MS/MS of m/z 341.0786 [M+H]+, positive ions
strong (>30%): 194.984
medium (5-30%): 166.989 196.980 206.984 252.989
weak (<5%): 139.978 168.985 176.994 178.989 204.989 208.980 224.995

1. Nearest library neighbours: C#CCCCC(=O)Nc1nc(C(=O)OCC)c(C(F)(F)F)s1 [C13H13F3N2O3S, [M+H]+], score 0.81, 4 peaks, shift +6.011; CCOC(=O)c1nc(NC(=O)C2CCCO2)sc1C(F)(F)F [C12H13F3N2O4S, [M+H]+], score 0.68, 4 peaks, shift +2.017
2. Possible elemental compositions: C14H17Cl2F3N2 (-2.2 ppm), C12H15F3N2O4S (+2.5 ppm), C13H9ClN10 (+3.8 ppm), C26H9F (+7.3 ppm), C10H14F6N2O2S (+9.7 ppm); 117 CHNOPSFCl formulas within 10 ppm
3. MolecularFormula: C12H15F3N2O4S
4. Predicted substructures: ester, amide, thiazole, trifluoromethyl
5. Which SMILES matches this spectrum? C(C)OC(=O)c1nc(NC(=O)COC(C)C)sc1C(F)(F)F
6. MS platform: Bruker timsTOF Pro 2
7. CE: 40 eV
8. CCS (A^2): 172.2
